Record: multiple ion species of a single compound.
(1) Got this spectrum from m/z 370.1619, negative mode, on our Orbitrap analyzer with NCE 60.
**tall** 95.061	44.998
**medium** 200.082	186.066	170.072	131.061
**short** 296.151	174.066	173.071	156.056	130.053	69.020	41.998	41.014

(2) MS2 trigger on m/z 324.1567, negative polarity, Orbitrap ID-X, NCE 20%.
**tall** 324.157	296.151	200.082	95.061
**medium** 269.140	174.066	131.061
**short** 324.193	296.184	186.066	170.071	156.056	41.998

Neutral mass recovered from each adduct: 325.1637 from 370.1619 as [M+HCOO]-, 325.1640 from 324.1567 as [M-H]-.
- Elemental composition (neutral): C16H19N7O
- Interpreted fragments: from the [M-H]- precursor, 95.061 C5H7N2-
- Deduced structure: Cc1cc(C)n(CCNC(=O)c2ccc(C)c(-n3cnnn3)c2)n1
- Compound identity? EiM08-40251
